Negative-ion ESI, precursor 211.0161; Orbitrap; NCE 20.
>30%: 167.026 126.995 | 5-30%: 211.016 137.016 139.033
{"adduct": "[M-H]-", "neutral_mass": "212.0240", "fragments": "167.026 C9H8ClO-, 137.016 C8H6Cl-", "formula": "C10H9ClO3", "smiles": "c12ccc(Cl)cc1COC2CC(=O)O"}
